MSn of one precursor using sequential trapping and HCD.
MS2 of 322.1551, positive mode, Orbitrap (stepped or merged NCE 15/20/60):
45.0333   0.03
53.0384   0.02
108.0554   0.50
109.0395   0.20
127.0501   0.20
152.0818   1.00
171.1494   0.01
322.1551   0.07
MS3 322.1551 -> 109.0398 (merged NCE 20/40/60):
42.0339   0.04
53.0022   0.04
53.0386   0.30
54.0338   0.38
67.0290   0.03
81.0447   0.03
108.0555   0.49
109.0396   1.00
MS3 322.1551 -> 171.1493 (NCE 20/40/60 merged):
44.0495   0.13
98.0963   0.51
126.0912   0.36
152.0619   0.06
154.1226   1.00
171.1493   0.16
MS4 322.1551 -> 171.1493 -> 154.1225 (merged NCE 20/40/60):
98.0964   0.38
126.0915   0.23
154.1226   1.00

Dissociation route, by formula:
C19H20N3O2+ -(C14H15NO)-> C5H5N2O+
{"adduct": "[M+H]+", "formula": "C19H19N3O2", "smiles": "Cc1cc(C(=O)NCCOc2ccccc2-c2ccccc2)n[nH]1"}
